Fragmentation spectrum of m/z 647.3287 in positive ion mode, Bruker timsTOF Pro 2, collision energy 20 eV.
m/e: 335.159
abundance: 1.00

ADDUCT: [2M+Na]+
FORMULA: C16H20N6O
PRECURSOR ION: C32H40N12NaO2+
FRAGMENTS: 335.159 C16H20N6NaO+
